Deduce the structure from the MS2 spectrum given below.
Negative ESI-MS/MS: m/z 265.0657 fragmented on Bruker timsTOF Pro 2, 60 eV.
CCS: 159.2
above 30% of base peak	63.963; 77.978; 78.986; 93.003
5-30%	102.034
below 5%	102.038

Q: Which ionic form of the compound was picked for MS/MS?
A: [M-H]-
Q: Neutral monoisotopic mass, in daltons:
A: 266.0725
Q: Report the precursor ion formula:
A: C12H13N2O3S-
Q: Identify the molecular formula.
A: C12H14N2O3S
Q: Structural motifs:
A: amide, nitrile, benzene ring
Q: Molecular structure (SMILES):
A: CC(CS(C)(=O)=O)NC(=O)c1ccc(C#N)cc1
